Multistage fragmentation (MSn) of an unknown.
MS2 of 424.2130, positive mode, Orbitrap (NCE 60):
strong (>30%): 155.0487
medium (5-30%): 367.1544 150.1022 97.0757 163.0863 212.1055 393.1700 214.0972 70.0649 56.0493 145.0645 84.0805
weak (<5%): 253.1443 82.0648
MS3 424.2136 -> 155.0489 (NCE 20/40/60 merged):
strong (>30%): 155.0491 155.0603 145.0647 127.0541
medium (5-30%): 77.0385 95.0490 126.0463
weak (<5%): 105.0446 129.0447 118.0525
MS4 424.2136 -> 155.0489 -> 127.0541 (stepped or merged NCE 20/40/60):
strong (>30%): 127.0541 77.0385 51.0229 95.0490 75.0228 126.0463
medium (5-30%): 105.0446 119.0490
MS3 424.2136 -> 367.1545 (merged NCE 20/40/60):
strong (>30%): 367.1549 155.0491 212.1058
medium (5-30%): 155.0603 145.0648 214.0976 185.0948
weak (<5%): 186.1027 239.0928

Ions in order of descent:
C26H26N5O+ -(C15H19N5)-> C11H7O+ -(CO)-> C10H7+
C26H26N5O+ -(C3H7N)-> C23H19N4O+
adduct: [M+H]+
formula: C26H25N5O
smiles: CN1CCN(c2ccc(-c3ccc(NC(=O)c4cccc5ccccc45)cc3)nn2)CC1
